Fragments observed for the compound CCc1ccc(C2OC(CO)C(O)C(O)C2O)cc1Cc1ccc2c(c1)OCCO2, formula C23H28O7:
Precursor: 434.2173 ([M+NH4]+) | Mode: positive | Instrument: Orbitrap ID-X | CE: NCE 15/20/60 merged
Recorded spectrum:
strong (>30%): 149.0593
medium (5-30%): 119.0851 131.0851 133.1006 143.0850 161.0957 185.0957 263.1276 321.1487
weak (<5%): 91.0538 105.0694 121.0645 128.0615 132.0931 145.1006 173.0961 245.1170 279.1382 363.1584 434.2176
